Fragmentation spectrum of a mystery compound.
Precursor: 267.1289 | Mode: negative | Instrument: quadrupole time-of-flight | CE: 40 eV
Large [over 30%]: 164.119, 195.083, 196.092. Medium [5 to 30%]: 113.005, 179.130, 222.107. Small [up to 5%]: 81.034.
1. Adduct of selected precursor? [M-H]-
2. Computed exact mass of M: 268.1358
3. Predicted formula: C12H20N4OS
4. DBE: 5
5. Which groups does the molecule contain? amide, thioether
6. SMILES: C1(CCc2n[nH]c(SC(C)C(N)=O)n2)CCCC1
7. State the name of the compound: 2-{[3-(2-cyclopentylethyl)-1H-1,2,4-triazol-5-yl]sulfanyl}propanamide
